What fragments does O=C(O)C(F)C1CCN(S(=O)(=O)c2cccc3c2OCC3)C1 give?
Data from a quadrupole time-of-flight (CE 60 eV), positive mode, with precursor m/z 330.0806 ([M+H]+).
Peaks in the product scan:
91.055 | 100
119.050 | 12
65.039 | 7
80.050 | 5
107.049 | 5
79.055 | 4
77.040 | 4
135.044 | 2
